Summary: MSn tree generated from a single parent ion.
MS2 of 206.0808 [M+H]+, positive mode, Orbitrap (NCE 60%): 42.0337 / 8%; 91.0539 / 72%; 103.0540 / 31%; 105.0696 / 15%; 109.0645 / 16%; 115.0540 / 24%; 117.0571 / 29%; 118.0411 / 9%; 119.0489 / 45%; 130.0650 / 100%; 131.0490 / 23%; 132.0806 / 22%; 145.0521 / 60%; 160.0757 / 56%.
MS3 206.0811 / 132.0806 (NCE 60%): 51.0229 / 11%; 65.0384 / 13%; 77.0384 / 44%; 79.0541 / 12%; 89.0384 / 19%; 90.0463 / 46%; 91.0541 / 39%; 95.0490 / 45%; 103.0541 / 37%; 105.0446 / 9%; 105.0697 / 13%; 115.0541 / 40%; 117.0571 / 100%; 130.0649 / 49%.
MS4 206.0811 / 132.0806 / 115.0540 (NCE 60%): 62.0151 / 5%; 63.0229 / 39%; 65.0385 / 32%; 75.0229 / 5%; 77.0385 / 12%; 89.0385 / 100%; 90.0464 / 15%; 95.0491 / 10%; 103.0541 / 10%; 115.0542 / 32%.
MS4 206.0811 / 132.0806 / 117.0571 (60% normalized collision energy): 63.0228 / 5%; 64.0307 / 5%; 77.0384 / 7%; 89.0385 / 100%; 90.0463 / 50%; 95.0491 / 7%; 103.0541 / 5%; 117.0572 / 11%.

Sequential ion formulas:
C11H12NO3+, minus C2H2O3 gives C9H10N+, minus H3N gives C9H7+
C11H12NO3+, minus C2H2O3 gives C9H10N+, minus CH3 gives C8H7N+
Question: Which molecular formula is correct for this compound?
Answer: C11H11NO3
Question: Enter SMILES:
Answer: O=C(O)CN1CCc2ccccc2C1=O
